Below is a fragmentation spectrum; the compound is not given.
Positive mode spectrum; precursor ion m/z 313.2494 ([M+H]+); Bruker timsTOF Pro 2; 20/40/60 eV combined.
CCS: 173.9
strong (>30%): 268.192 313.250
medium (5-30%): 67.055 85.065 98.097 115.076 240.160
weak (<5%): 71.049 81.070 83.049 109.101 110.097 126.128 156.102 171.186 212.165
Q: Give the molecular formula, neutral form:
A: C17H32N2O3
Q: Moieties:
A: amide, tertiary amine, piperidine
Q: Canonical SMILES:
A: CC1CCCC(CCN(C)C)N1C(=O)COCC1CCCO1
